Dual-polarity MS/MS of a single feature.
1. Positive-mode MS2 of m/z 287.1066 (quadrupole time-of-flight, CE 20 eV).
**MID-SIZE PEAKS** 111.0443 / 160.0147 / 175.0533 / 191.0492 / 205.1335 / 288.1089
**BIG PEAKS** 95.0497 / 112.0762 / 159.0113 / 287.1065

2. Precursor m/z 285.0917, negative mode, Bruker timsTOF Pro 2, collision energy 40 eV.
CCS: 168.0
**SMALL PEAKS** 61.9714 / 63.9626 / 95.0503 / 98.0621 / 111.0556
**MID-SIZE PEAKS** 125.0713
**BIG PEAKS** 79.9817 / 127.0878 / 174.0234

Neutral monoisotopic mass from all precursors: 286.0993 from 287.1066 as [M+H]+, 286.0990 from 285.0917 as [M-H]-.
Best-fit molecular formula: C12H18N2O4S
Major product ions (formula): from the [M-H]- precursor, 174.0234 C6H8NO3S-, 127.0878 C6H11N2O-, 125.0713 C6H9N2O-, 95.0503 C6H7O-, 79.9817 H2NO2S-
Name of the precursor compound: 2,5-dimethyl-N-[(2-methyl-5-oxopyrrolidin-2-yl)methyl]furan-3-sulfonamide
2D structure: Cc1cc(S(=O)(=O)NCC2(C)CCC(=O)N2)c(C)o1
